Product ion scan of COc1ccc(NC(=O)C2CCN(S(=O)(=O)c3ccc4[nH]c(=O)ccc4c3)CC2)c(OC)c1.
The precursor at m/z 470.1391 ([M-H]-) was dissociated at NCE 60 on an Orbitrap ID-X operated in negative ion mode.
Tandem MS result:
strong (>30%): 144.0456 223.0185
medium (5-30%): 122.0248 143.0378 146.0249 149.0119 159.0327 159.0565 208.0076
weak (<5%): 137.0482 164.0355 206.9998
